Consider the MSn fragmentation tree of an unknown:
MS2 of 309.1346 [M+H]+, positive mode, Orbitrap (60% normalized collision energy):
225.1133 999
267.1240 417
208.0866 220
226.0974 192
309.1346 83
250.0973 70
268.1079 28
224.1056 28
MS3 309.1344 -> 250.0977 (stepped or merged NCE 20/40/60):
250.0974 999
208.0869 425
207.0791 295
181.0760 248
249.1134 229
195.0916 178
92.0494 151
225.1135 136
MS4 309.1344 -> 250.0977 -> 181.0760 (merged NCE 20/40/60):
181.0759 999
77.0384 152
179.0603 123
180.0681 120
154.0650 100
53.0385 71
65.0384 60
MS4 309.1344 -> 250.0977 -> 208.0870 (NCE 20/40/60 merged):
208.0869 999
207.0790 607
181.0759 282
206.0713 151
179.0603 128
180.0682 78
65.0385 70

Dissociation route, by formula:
C17H17N4O2+ -(C2H5NO)-> C15H12N3O+ -(C2H2O)-> C13H10N3+
{"formula": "C17H16N4O2", "smiles": "CC(=O)Nc1cc(NC(C)=O)cc(-c2nc3ccccc3[nH]2)c1"}
